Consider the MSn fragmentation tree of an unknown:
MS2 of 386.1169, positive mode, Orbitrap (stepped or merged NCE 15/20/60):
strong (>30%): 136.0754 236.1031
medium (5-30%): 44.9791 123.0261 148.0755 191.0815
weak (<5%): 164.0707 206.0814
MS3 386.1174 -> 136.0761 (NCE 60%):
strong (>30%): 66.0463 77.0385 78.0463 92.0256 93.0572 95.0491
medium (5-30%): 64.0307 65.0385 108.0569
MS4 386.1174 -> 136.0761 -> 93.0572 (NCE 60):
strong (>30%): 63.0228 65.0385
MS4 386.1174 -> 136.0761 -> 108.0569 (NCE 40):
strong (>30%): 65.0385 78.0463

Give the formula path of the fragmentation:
C19H20N3O4S+ -(C11H10N2O3S)-> C8H10NO+ -(C2H3O)-> C6H7N+
C19H20N3O4S+ -(C11H10N2O3S)-> C8H10NO+ -(CH2N)-> C7H8O+
1. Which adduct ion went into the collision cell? [M+H]+
2. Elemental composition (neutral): C19H19N3O4S
3. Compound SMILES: COc1cccc(N2CC(=O)N(NC(=O)CSc3ccccc3)CC2=O)c1
